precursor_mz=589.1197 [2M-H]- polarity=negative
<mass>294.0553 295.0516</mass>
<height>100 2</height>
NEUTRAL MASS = 295.0627
FORMULA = C12H13N3O4S
PRECURSOR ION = C24H25N6O8S2-
FRAGMENTS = 294.0553 C12H12N3O4S-
INSTRUMENT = Bruker timsTOF Pro 2
COLLISION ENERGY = 20 eV
CCS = 275.9
